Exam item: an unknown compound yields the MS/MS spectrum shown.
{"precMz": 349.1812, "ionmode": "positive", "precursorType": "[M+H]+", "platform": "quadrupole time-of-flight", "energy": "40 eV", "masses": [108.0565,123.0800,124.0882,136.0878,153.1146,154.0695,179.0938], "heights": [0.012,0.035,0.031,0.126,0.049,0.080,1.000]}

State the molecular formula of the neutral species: C16H24N6OS. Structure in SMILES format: CC(C)(C)c1nc(CNC(=O)NCCc2nnc3n2CCC3)cs1.
